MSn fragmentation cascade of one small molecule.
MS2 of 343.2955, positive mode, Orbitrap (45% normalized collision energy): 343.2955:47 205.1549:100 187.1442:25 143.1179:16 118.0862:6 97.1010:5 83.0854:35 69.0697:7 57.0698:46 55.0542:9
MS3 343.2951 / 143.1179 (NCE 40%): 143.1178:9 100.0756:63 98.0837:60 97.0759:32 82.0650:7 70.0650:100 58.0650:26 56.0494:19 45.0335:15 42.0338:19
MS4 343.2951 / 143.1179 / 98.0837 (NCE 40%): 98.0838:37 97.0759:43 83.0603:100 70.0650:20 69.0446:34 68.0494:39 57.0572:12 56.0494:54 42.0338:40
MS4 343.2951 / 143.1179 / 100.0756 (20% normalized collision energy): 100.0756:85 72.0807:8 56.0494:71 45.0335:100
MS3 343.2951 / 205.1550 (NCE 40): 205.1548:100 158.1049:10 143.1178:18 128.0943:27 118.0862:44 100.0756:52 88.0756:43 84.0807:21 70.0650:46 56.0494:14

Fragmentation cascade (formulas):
C19H39N2O3+, minus C12H24O2 gives C7H15N2O+, minus C2H5O gives C5H10N2+
C19H39N2O3+, minus C12H24O2 gives C7H15N2O+, minus C2H5N gives C5H10NO+
C19H39N2O3+, minus C10H18 gives C9H21N2O3+
1. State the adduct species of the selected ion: [M+H]+
2. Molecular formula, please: C19H38N2O3
3. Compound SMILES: CC(C)(C)C1CCC(OCC(O)CN2CCN(CCO)CC2)CC1
